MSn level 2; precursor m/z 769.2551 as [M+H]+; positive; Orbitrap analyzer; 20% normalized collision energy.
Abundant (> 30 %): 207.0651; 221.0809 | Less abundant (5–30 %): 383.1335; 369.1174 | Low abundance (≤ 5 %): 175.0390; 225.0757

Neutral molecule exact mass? 768.2477
Give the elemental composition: C35H44O19
Which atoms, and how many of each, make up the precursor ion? C35H45O19+
Which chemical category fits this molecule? Cinnamic acids and derivatives
Biosynthetic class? Shikimates and Phenylpropanoids / Lignans
Structure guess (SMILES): COc1cc(C=CC(=O)OCC2OC(OC3(CO)OC(CO)C(O)C3OC(=O)C=Cc3cc(OC)c(OC)c(OC)c3)C(O)C(O)C2O)cc(OC)c1O
What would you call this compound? Tenuifoliside C
Occurs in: Polygala tenuifolia, Polygala sibirica, Polygala glomerata and others
